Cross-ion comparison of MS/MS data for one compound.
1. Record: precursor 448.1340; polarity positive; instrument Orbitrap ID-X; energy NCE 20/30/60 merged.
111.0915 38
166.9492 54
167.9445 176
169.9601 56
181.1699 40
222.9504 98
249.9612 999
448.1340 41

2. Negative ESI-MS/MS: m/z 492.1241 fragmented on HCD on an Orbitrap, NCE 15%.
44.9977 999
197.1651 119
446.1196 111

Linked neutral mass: 447.1267 from 448.1340 as [M+H]+, 447.1259 from 492.1241 as [M+HCOO]-
1. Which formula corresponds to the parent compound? C20H26BrN5O2
2. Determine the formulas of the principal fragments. from the [M+HCOO]- precursor, 446.1196 C20H25BrN5O2-; 197.1651 C11H21N2O-
3. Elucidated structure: CCCC(C)NC(=O)C1CCCN(C(=O)c2ccc(Br)cc2-n2cncn2)C1
